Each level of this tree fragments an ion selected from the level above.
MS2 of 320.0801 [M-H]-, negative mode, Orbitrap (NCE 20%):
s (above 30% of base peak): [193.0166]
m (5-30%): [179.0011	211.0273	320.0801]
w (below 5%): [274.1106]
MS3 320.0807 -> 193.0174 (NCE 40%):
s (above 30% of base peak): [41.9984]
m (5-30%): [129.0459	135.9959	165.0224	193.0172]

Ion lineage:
C15H15ClN3O3- -(C6H9NO2)-> C9H6ClN2O-
Q: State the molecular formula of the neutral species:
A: C15H16ClN3O3
Q: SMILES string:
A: O=C(Cn1cnc2cc(Cl)ccc2c1=O)NCC1CCCO1
